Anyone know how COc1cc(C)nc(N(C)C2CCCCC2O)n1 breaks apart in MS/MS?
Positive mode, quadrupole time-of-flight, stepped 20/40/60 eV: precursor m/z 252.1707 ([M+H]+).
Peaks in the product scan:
(252.171 1.00) (C13H22N3O2+)
(154.098 0.62) (C7H12N3O+)
(234.161 0.62) (C13H20N3O+)
(81.070 0.17) (C6H9+)
(84.044 0.16) (C4H6NO+)
(79.054 0.13) (C6H7+)
(123.056 0.12) (C6H7N2O+)
(95.061 0.10) (C5H7N2+)
(166.098 0.09) (C8H12N3O+)
(71.061 0.07)
(81.045 0.06) (C4H5N2+)
(122.072 0.05) (C6H8N3+)
(178.098 0.05) (C9H12N3O+)
(77.039 0.04)
(190.098 0.04) (C10H12N3O+)
(152.082 0.04) (C7H10N3O+)
CCS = 156.0
